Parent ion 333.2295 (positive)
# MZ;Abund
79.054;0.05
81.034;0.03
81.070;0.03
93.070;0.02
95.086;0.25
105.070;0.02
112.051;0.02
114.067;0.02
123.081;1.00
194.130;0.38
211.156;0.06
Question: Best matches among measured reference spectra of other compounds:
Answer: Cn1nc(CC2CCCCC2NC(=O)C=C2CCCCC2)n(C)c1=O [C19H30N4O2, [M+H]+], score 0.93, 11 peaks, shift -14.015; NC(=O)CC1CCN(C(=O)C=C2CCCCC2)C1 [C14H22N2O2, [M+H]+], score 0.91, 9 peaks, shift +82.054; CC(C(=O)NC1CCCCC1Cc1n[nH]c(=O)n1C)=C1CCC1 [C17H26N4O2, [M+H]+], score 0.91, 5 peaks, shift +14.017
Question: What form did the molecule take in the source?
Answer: [M+H]+
Question: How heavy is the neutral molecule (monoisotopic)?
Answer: 332.2212
Question: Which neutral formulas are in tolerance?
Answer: C17H33ClN2O2 (-2.5 ppm), C18H28N4O2 (+3.0 ppm), C13H29ClN8 (+5.6 ppm), C17H32O6 (+7.0 ppm), C13H26F2N8 (-7.9 ppm); 14 CHNOPSFCl formulas within 10 ppm
Question: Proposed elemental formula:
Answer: C18H28N4O2
Question: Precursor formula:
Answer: C18H29N4O2+
Question: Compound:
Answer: 2-cyclohexylidene-N-[(1R,2R)-2-[(4-methyl-5-oxo-4,5-dihydro-1H-1,2,4-triazol-3-yl)methyl]cyclohexyl]acetamide
Question: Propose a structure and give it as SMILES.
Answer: Cn1c(CC2CCCCC2NC(=O)C=C2CCCCC2)n[nH]c1=O
Question: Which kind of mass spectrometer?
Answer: Bruker timsTOF Pro 2
Question: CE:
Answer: 40 eV
Question: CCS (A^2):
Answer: 190.8
